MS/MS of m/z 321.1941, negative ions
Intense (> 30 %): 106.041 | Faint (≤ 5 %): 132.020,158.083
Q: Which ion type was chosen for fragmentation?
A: [M-H]-
Q: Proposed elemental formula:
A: C16H26N4O3
Q: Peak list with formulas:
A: 132.020 C6H2N3O-, 106.041 C5H4N3-
Q: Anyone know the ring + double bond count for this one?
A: 6
Q: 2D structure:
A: COCCC(C)(O)CNC(=O)Nc1cc(C#N)cn1C(C)(C)C
Q: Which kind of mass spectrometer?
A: Bruker timsTOF Pro 2
Q: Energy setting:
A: 40 eV
Q: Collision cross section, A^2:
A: 186.7
